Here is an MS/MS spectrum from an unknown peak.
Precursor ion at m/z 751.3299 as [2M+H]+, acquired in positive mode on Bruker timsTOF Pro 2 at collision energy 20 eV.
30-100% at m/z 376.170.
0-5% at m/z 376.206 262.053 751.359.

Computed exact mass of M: 375.1617. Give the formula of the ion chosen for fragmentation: C38H51N6O6S2+. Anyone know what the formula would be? C19H25N3O3S. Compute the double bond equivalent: 9. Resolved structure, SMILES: CNCC1CCN(C(=O)c2ccc(OCc3csc(C)n3)c(OC)c2)C1.
